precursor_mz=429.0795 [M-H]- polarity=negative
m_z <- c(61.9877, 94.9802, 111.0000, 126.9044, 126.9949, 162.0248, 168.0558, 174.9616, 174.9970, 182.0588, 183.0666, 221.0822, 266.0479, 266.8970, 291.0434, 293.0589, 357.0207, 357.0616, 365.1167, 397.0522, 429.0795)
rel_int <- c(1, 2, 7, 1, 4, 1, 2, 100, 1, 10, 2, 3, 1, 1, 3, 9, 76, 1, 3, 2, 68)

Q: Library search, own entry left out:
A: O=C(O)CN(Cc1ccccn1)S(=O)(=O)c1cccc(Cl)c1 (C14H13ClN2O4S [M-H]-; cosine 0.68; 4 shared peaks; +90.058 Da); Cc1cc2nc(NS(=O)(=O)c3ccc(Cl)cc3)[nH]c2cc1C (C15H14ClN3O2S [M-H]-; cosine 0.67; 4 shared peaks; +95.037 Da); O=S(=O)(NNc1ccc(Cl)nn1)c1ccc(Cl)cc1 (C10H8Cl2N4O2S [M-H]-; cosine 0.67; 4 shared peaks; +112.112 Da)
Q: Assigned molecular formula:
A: C20H19ClN4O3S
Q: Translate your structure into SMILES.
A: COCCCn1c(N)c(S(=O)(=O)c2ccc(Cl)cc2)c2nc3ccccc3nc21
Q: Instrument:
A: Orbitrap ID-X
Q: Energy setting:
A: NCE 20/45/60 merged
